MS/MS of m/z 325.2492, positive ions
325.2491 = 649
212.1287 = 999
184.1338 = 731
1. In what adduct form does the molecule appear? [M+H]+
2. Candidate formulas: C18H32N2O3 (+1.9 ppm), C12H33N6O2P (+5.1 ppm), C13H30F2N6O (-9.2 ppm); 12 CHNOPSFCl formulas within 10 ppm
3. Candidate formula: C18H32N2O3
4. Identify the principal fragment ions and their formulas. 212.1287 C11H18NO3+; 184.1338 C10H18NO2+
5. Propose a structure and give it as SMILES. CC1CC(C)CN(C(=O)COCC(=O)N2CC(C)CC(C)C2)C1
6. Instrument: Bruker timsTOF Pro 2
7. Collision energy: 20 eV
8. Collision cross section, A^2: 185.6
